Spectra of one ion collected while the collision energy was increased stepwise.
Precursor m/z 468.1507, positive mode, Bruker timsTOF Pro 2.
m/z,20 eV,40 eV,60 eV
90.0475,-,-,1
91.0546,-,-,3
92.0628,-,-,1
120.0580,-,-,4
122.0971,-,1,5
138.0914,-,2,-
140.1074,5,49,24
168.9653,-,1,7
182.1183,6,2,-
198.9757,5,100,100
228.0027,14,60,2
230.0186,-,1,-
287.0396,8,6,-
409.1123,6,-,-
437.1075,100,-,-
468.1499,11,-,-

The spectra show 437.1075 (C20H26BrN2O4+) as the strongest signal at low energy, with 198.9757 (C8H8BrO+) taking its place at high energy.
So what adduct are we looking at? [M+H]+. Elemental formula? C21H30BrN3O4. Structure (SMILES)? C(=O)(CN(Cc1cc(OC)ccc1Br)C(=O)CCC1CCN(C(C)=O)CC1)NC.
